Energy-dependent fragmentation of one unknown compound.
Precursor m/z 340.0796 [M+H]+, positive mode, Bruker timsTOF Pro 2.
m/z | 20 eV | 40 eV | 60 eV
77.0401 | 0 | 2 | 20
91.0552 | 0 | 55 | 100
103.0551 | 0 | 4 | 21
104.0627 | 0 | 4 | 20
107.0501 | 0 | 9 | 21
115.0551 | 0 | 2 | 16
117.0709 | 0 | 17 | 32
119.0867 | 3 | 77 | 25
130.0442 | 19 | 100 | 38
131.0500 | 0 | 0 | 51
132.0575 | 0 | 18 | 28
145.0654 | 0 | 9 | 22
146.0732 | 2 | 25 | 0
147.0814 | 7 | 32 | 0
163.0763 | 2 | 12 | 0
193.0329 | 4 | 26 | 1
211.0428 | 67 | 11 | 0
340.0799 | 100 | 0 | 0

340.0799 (C14H18N3O3S2+) is most intense at low collision energy but is overtaken by 91.0552 (C7H7+) at high collision energy.
Formula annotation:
C14H17N3O3S2
Candidate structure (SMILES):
CCc1nnc(NS(=O)(=O)c2cccc3c2OC(C)(C)C3)s1
